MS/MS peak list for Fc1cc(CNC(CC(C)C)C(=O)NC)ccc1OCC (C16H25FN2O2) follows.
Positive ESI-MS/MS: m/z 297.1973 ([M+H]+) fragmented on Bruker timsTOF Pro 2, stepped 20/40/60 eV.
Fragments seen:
moderate (5 to 30%): [77.0396 / 105.0341]
intense (over 30%): [125.0405 [C7H6FO+] / 153.0720 [C9H10FO+]]
CCS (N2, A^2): 176.2
